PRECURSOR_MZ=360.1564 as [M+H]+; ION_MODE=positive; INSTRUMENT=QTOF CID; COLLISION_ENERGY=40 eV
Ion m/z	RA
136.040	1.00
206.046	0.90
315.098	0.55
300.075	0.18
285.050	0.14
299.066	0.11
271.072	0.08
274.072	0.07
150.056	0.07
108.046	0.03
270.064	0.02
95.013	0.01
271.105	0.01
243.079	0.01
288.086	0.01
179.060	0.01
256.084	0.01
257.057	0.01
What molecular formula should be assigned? C18H21N3O5. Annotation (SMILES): COc1ccc(C(=O)Nc2cc(OC)c(OC)cc2C(=O)N(C)C)cn1.
